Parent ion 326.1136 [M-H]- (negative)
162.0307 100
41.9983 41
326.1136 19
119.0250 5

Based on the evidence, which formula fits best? C17H17N3O4
Composition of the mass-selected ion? C17H16N3O4-
Major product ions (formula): 162.0307 C7H4N3O2-; 41.9983 CNO-
Proposed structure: COc1ccc(CCn2c(=O)[nH]c3cccnc3c2=O)cc1OC
Instrument: Orbitrap ID-X, MSn scans merged into one pseudo-MS2
Which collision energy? merged NCE 20/40/45/60
